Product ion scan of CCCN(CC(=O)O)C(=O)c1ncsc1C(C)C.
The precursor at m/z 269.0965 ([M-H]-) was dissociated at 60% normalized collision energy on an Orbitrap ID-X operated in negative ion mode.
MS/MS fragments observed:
       m/z  intensità
---------------------
   57.9752        100
  111.0143         54
  126.0377         28
   99.0269         27
  124.0221         12
   83.9908          9
  152.0170          8
   97.0112          5
   41.9981          5
   70.9956          5
  112.0222          5
  113.0426          4
  167.0278          4
  133.0402          4
  138.0013          3
  125.0300          3
